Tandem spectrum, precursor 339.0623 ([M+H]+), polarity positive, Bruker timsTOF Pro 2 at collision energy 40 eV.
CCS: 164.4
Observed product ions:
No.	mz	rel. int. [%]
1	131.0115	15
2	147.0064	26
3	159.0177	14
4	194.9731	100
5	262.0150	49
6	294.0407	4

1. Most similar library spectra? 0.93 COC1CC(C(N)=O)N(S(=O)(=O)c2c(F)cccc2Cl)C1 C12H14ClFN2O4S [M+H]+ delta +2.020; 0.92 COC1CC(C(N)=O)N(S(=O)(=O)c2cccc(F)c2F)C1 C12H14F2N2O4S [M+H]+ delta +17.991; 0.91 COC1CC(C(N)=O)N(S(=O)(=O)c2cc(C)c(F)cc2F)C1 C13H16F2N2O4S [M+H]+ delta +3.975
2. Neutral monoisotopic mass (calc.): 338.0548
3. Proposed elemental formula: C12H13F3N2O4S
4. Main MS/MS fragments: 294.0407 C11H11F3NO3S+, 262.0150 C10H7F3NO2S+, 194.9731 C6H2F3O2S+
5. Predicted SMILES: COC1CC(C(N)=O)N(S(=O)(=O)c2ccc(F)c(F)c2F)C1
